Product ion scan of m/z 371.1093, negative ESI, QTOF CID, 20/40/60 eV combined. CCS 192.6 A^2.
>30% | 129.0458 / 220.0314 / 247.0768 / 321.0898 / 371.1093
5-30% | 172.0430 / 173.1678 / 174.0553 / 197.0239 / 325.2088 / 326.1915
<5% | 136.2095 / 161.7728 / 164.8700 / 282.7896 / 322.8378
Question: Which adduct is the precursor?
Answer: [M-H]-
Question: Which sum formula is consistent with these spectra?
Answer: C16H19ClF2N4O2
Question: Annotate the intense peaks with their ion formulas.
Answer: 321.0898 C15H15ClFN4O-, 129.0458 C8H5N2-
